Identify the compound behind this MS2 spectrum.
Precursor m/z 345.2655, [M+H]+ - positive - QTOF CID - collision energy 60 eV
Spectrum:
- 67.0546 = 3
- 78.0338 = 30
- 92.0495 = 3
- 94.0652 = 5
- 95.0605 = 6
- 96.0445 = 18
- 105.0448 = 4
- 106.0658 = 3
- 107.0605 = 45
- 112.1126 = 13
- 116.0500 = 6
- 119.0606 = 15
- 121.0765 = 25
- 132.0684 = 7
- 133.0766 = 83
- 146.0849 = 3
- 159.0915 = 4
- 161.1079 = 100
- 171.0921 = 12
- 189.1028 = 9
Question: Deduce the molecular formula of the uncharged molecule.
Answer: C20H32N4O
Question: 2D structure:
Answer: CN(C)CCC1CCN(C(=O)C2CCCN(c3ccccn3)C2)CC1
